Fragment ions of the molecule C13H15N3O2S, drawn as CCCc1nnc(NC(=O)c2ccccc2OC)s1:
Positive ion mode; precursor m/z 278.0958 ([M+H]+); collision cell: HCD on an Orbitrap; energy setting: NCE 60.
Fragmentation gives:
53.0386: 27, 77.0387: 126 "C6H5+", 79.0543: 109 "C6H7+", 92.0259: 80 "C6H4O+", 95.0493: 457 "C6H7O+", 105.0338: 29 "C7H5O+", 105.0450: 82, 107.0494: 20 "C7H7O+", 135.0445: 1000 "C8H7O2+"
